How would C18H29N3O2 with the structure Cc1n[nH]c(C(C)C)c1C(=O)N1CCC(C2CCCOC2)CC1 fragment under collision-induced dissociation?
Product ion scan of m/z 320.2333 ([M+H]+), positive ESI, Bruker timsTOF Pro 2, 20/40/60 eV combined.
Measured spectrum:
{"moz": [77.039,79.054,93.070,109.040,123.056,123.092,133.076,136.063,151.087,170.154,196.134,320.234],
 "i": [3,4,3,11,5,5,3,3,80,18,4,100],
 "annotation": ["C6H5+","C6H7+","C7H9+","C5H5N2O+","","C7H11N2+","C8H9N2+","C7H8N2O+","C8H11N2O+","C10H20NO+","C11H18NO2+","C18H30N3O2+"]}
